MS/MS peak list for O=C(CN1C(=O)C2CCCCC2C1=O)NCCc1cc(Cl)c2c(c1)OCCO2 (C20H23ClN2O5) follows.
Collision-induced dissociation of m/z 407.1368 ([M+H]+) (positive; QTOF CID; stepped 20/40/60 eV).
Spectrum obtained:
+++ (> 30 %):
166.0870 [C9H12NO2+] 197.0370 [C10H10ClO2+] 407.1372 [C20H24ClN2O5+]
++ (5–30 %):
81.0700 [C6H9+] 95.0492 [C6H7O+] 95.0858 [C7H11+] 109.0650 [C7H9O+] 110.0967 [C7H12N+] 162.0680 194.0818 [C10H12NO3+] 214.0634 [C10H13ClNO2+]
CCS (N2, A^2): 187.3
